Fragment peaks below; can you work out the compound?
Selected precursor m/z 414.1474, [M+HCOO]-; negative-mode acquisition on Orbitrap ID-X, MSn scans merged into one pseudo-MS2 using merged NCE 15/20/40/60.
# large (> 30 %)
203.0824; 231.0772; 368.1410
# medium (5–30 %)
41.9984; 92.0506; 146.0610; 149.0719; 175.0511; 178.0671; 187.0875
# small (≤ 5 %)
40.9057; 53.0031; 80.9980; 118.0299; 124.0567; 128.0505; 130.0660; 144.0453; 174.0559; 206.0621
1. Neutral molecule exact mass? 369.1489
2. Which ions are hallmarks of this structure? 41.9984 = cyanate
3. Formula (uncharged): C20H20FN3O3
4. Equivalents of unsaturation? 12
5. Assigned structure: CNC(=O)c1cccc(NC(=O)C2CC(=O)N(c3ccc(F)c(C)c3)C2)c1
